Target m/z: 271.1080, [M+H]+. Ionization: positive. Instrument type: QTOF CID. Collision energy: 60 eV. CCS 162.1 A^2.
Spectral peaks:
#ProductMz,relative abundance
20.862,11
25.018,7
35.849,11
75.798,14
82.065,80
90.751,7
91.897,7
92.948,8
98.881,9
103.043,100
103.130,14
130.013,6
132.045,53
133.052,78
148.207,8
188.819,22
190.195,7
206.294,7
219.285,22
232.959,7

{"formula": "C15H14N2O3", "smiles": "c1ccc2oc(-c3noc(C4CCOCC4)n3)cc2c1"}
